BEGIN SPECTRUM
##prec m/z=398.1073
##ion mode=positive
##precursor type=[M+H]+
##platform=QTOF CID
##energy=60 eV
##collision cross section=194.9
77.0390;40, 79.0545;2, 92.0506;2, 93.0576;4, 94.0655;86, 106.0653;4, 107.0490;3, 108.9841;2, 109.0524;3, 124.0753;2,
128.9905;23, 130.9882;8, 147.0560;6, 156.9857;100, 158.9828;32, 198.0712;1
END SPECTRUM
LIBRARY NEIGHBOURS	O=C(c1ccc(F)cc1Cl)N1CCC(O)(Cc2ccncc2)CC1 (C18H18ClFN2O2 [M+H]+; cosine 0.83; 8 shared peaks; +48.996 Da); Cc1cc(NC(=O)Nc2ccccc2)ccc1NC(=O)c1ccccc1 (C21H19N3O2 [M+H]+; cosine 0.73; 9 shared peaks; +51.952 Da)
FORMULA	C21H17ClFN3O2
GROUPS	amide, urea, benzene ring, aryl fluoride, aryl chloride
SMILES	Cc1ccc(NC(=O)Nc2ccccc2)cc1NC(=O)c1ccc(F)cc1Cl
